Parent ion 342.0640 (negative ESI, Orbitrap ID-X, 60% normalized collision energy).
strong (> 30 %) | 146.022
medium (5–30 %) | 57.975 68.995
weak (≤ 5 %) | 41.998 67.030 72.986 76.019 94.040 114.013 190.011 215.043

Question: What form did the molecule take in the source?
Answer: [M-H]-
Question: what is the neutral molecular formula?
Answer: C13H12F3N5OS
Question: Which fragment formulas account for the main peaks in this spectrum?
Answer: 76.019 C5H2N-; 68.995 CF3-; 41.998 CNO-
Question: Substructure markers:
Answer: 41.998 = cyanate
Question: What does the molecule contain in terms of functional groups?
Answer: amide, pyridine, trifluoromethyl
Question: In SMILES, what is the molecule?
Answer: C(=O)(NC1CN(c2nnc(C)s2)C1)c1ccc(C(F)(F)F)nc1
